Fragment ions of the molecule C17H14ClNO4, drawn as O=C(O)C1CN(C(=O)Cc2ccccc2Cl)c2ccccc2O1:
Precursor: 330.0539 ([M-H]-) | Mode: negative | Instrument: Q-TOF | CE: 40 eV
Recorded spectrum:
93.035: 5%
108.045: 13%
118.030: 33%
125.017: 3%
132.045: 12%
134.061: 100%
178.051: 47%
